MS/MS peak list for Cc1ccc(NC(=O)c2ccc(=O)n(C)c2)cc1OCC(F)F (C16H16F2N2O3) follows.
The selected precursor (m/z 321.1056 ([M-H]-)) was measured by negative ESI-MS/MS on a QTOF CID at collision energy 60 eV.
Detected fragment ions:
#m/e	Relative intensity
105.034	9
107.038	4
148.041	100
183.033	4
198.043	7
198.055	5
211.051	13
212.059	24
212.070	3
239.046	20
240.055	63
255.079	23
Collision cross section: 179.8
